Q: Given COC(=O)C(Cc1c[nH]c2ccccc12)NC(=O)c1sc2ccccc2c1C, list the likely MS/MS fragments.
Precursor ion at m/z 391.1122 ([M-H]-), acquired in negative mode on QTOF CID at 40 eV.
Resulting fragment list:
{98.9962, 12} / {114.0199, 7} C4H4NO3- / {116.0510, 2} C8H6N- / {133.0116, 2} C8H5S- / {146.0197, 4} C9H6S- /
{147.0276, 100} C9H7S- / {159.0275, 7} C10H7S- / {186.0383, 37} C11H8NS- / {230.0285, 23} C12H8NO2S-
Collision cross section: 192.8
